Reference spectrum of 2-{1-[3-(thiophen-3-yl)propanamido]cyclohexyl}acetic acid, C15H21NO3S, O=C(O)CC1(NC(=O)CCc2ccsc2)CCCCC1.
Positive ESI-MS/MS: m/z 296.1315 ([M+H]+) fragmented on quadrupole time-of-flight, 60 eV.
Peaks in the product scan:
77.0386 | 0.08 <C6H5+>
79.0544 | 0.13 <C6H7+>
81.0701 | 0.25 <C6H9+>
95.0859 | 0.11 <C7H11+>
97.0108 | 1.00 <C5H5S+>
98.0965 | 0.13 <C6H12N+>
111.0265 | 0.31 <C6H7S+>
CCS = 162.6
